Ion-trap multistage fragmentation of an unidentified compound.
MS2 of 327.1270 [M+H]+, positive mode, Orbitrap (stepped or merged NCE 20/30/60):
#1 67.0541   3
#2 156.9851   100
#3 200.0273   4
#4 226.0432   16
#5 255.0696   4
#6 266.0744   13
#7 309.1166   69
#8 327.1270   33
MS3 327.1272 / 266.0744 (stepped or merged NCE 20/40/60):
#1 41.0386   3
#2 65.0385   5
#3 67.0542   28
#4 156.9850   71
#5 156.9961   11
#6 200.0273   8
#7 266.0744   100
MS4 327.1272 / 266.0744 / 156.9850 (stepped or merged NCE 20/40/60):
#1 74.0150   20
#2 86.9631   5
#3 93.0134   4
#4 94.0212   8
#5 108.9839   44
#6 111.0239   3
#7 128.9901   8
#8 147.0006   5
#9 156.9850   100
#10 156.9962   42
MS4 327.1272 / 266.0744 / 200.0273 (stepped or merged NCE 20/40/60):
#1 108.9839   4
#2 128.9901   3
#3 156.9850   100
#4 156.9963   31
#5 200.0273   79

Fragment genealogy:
C16H21ClFN2O2+, minus C2H7NO gives C14H14ClFNO+, minus C7H11N gives C7H3ClFO+
C16H21ClFN2O2+, minus C2H7NO gives C14H14ClFNO+, minus C5H6 gives C9H8ClFNO+
1. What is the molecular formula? C16H20ClFN2O2
2. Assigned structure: C1(C(O)CN2CCN(C(=O)c3c(F)cccc3Cl)CC2)CC1
